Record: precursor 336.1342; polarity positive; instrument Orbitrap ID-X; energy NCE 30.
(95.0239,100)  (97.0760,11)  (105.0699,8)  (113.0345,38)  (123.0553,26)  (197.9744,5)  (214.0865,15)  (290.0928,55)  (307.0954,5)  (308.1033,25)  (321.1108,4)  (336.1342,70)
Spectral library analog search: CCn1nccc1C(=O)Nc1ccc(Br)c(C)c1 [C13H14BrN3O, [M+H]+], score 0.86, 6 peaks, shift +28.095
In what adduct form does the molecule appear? [M+H]+
Theoretical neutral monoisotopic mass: 335.1270
Neutral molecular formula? C19H17N3O3
State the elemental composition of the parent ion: C19H18N3O3+
What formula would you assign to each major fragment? 290.0928 C17H12N3O2+, 123.0553 C6H7N2O+, 95.0239 C4H3N2O+
Structural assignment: N(C(=O)c1ccnn1CC)c1cc2oc3ccccc3c2cc1OC
Exam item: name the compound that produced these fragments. 1-ethyl-N-(2-methoxydibenzo[b,d]furan-3-yl)-1H-pyrazole-5-carboxamide
